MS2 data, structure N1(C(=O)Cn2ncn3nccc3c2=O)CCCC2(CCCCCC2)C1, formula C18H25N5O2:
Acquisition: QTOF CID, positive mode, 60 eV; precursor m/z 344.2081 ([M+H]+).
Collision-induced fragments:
+++ (> 30 %): 95.0247	149.0466 [C6H5N4O+]
++ (5–30 %): 168.1751 [C11H22N+]	95.0863 [C7H11+]
+ (≤ 5 %): 109.1020 [C8H13+]	81.0702 [C6H9+]	67.0548 [C5H7+]
